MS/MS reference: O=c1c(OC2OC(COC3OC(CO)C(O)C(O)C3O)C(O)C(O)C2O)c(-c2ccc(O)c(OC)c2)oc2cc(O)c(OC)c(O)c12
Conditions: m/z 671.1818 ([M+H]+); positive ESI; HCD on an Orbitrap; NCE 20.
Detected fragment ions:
strong (>30%): 347.076 [C17H15O8+]
medium (5-30%): 85.028 [C4H5O2+] 145.049 [C6H9O4+]
weak (<5%): 97.028 [C5H5O2+] 127.039 [C6H7O3+]
